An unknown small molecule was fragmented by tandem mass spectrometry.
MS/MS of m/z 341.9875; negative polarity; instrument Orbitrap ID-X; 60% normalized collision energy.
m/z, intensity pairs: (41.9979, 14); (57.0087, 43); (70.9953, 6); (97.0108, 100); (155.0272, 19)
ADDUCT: [M-H]-
NEUTRAL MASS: 342.9949
FORMULA: C13H11Cl2N3O2S
SMILES: Cc1ccsc1C(=O)NNC(=O)Nc1ccc(Cl)c(Cl)c1
NAME: N-(3,4-dichlorophenyl)-2-[(3-methylthien-2-yl)carbonyl]hydrazinecarboxamide
